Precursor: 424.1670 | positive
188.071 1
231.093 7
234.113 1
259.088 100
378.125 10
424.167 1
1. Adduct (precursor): [M+H]+
2. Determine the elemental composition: C23H22FN3O4
3. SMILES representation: CCOC(=O)c1ccccc1NC(=O)CCCn1nc(-c2ccc(F)cc2)ccc1=O
4. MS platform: Orbitrap ID-X
5. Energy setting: NCE 20%
